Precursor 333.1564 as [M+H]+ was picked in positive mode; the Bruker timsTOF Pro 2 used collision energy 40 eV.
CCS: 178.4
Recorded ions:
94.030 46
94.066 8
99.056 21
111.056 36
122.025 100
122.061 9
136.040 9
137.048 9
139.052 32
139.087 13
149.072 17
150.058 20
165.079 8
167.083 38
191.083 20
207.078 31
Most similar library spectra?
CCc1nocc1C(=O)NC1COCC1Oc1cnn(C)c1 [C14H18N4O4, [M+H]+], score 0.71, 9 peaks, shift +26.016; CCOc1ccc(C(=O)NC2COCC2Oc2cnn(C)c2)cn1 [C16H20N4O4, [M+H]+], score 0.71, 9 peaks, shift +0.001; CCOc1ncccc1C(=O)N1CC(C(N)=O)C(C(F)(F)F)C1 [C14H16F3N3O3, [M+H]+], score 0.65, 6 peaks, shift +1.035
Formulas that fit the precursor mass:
C16H20N4O4 (+2.0 ppm), C17H16N8 (-2.0 ppm), C11H26FN2O6P (-6.4 ppm), C15H23F2N2O2P (+7.8 ppm); 47 CHNOPSFCl formulas within 10 ppm
Formula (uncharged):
C16H20N4O4
Functional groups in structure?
amide, pyridine, pyrazole
Proposed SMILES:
CCOc1cc(C(=O)NC2COCC2Oc2cnn(C)c2)ccn1
Name:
2-ethoxy-N-[(3S,4S)-4-[(1-methyl-1H-pyrazol-4-yl)oxy]oxolan-3-yl]pyridine-4-carboxamide
